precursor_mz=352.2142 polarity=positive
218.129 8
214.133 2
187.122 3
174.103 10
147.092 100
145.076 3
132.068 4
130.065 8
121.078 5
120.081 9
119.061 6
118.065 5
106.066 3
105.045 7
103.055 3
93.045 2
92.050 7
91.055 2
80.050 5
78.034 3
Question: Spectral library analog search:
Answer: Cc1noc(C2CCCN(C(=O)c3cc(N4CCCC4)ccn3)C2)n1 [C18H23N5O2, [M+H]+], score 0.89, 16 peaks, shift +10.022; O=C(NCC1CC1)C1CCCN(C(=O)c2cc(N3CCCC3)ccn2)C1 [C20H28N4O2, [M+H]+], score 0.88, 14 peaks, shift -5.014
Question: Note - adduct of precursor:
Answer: [M+H]+
Question: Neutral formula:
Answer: C20H25N5O
Question: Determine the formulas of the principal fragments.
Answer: 218.129 C12H16N3O+; 174.103 C10H12N3+; 147.092 C9H11N2+; 130.065 C9H8N+; 120.081 C8H10N+
Question: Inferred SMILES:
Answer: O=C(c1cc(N2CCCC2)ccn1)N1CCN(Cc2ccncc2)CC1
Question: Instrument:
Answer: Bruker timsTOF Pro 2
Question: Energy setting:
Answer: 60 eV
Question: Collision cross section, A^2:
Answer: 194.8
